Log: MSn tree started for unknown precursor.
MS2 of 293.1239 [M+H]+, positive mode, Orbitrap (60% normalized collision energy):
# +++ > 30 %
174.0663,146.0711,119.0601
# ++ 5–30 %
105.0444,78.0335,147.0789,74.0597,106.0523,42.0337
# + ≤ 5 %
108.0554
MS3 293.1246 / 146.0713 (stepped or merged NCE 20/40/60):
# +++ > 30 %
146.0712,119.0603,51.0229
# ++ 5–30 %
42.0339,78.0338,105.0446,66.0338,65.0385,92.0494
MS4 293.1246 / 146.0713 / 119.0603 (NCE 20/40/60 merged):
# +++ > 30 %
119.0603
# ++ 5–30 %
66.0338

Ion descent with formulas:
C13H17N4O4+, minus C5H9NO4 gives C8H8N3+, minus CHN gives C7H7N2+
Molecular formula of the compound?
C13H16N4O4
Which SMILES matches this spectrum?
Cc1cc2ncc(C(=O)NCC(C)(O)C(=O)O)c(C)n2n1
